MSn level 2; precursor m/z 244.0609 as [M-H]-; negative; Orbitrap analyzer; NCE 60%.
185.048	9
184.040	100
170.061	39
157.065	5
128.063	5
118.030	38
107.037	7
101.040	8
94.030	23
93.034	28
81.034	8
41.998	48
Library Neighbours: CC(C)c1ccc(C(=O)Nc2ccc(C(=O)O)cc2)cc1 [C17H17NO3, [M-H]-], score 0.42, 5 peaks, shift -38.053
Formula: C13H11NO4
Fragments: 184.040 C11H6NO2-, 170.061 C11H8NO-, 94.030 C5H4NO-, 93.034 C6H5O-, 41.998 CNO-
Diagnostic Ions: 41.998 = cyanate
Smiles: COc1ccccc1-c1ccc(C(=O)O)c(=O)[nH]1
